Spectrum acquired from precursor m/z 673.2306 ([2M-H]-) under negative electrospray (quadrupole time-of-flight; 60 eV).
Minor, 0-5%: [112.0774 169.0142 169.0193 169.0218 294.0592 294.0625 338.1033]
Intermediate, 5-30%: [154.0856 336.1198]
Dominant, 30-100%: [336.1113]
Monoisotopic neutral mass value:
337.1193
Report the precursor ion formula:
C32H39Cl2N6O6-
Note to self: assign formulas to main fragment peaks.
336.1113 C16H19ClN3O3-
Any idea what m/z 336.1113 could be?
C16H19ClN3O3-
Write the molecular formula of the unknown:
C16H20ClN3O3
In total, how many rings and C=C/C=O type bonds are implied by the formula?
8
Functional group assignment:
amide; lactam; benzene ring; aryl chloride
Suggested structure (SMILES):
CC(C)N1CC(C(=O)Nc2ccc(C(N)=O)c(Cl)c2)CCC1=O
